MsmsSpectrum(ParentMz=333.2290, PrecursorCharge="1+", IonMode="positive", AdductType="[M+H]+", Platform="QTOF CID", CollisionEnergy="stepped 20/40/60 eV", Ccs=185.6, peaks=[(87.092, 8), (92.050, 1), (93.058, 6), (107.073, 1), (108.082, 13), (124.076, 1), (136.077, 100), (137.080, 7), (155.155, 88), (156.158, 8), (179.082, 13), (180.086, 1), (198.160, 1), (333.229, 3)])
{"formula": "C18H28N4O2", "smiles": "Cc1cc(C)c(CNC(=O)N2CCN(C3CCCC3)CC2)c(=O)[nH]1", "name": "4-cyclopentyl-N-[(4,6-dimethyl-2-oxo-1,2-dihydropyridin-3-yl)methyl]piperazine-1-carboxamide"}
